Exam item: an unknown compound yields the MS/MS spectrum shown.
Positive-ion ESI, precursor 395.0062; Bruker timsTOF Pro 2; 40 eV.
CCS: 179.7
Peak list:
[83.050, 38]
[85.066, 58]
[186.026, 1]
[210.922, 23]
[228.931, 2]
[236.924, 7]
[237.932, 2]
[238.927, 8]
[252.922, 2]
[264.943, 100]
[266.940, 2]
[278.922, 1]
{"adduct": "[M+H]+", "formula": "C16H15BrN2O3S", "smiles": "COC(c1nc(-c2ccc3scc(Br)c3c2)no1)C1CCOC1"}
